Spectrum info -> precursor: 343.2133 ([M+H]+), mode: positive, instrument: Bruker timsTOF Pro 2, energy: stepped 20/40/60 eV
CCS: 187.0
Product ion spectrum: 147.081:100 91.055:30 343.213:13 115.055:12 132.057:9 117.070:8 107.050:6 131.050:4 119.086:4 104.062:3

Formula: C19H26N4O2
Smiles: COc1ccccc1C=CCN1CCCC(O)(Cc2nncn2C)C1
